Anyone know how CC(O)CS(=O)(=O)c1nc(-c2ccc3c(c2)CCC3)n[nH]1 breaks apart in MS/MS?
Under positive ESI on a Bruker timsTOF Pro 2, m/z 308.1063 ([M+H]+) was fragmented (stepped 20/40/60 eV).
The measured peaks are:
290.0968 100 C14H16N3O2S+
308.1067 64 C14H18N3O3S+
145.0672 56
144.0818 46
115.0550 30 C9H7+
117.0706 25 C9H9+
232.0550 15 C11H10N3OS+
226.1349 12
